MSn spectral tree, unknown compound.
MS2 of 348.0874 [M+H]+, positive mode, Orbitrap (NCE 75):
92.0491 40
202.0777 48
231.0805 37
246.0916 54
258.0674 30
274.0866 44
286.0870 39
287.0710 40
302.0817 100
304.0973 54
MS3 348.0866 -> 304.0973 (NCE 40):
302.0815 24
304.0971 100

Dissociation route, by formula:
C20H14NO5+ -(CO2)-> C19H14NO3+
What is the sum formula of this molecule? C20H13NO5. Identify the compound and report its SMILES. Nc1ccc2c(c1)C(=O)OC21c2ccc(O)cc2Oc2cc(O)ccc21. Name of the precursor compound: 5-Aminofluorescein.
